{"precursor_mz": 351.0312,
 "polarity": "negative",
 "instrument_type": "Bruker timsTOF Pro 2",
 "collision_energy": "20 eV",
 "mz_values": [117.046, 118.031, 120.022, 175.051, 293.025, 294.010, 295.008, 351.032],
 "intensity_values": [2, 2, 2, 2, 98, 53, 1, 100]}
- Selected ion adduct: [M-H]-
- Calculate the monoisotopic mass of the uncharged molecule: 352.0381
- Which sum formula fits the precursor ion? C16H13Cl2N2O3-
- Product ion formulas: 294.010 C14H10Cl2NO2-
- Peak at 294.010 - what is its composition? C14H10Cl2NO2-
- Identify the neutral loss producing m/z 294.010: C2H3NO
- Formula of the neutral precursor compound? C16H14Cl2N2O3
- Hydrogen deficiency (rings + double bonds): 10
- Substructures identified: amide, benzene ring, aryl chloride
- Canonical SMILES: NC(=O)COc1ccc(C(=O)NCc2ccc(Cl)cc2Cl)cc1
